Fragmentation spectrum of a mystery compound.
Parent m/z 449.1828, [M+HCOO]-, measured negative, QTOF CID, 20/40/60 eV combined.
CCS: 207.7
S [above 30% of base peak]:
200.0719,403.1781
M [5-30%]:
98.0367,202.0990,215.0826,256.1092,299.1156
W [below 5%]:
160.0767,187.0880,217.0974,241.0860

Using [M+HCOO]-, the arithmetic 449.1828 - 44.9982 gives 404.1846 Da for M.
The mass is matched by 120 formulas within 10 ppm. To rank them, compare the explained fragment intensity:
C21H26F2N4S -0.1 ppm, 100%
C23H24N4O3 -0.6 ppm, 100%
C18H25ClN8O +1.5 ppm, 100%
C17H25N8O2P +2.0 ppm, 100%
Parsimony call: C23H24N4O3 (-0.6 ppm, RDBE 14) beats C21H26F2N4S, which covers the fragments equally but needs more heteroatom kinds.
Explained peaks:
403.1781 C23H23N4O3-, loss of formic acid from the adduct (CH2O2)
299.1156 C15H15N4O3-, loss of C9H10O2
256.1092 C14H14N3O2-, loss of C10H11NO3
215.0826 C12H11N2O2-, loss of C12H14N2O3
202.0990 C11H12N3O-, loss of C13H13NO4
98.0367 C3H4N3O-, loss of C21H21NO4
Which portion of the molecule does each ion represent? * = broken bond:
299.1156 *NC(=O)Cc1noc(C2CC(=O)N(Cc3ccccc3)C2)n1
256.1092 *Cc1noc(C2CC(=O)N(Cc3ccccc3)C2)n1
Final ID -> O=C(Cc1noc(C2CC(=O)N(Cc3ccccc3)C2)n1)NCCc1ccccc1 | C23H24N4O3
